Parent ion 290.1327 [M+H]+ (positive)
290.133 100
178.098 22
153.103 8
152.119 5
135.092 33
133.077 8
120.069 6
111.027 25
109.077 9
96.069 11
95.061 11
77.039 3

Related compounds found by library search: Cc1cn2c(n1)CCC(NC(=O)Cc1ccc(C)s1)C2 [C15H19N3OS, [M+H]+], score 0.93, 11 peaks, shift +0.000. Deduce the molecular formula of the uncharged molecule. C15H19N3OS. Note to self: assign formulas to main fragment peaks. 178.098 C9H12N3O+; 135.092 C8H11N2+; 133.077 C8H9N2+; 120.069 C7H8N2+; 111.027 C6H7S+; 109.077 C6H9N2+; 96.069 C5H8N2+; 95.061 C5H7N2+. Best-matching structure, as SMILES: Cc1cn2c(n1)CCC(NC(=O)C(C)c1ccsc1)C2. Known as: N-{2-methyl-5H,6H,7H,8H-imidazo[1,2-a]pyridin-6-yl}-2-(thiophen-3-yl)propanamide. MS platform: Bruker timsTOF Pro 2. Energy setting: stepped 20/40/60 eV. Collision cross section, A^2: 167.8.
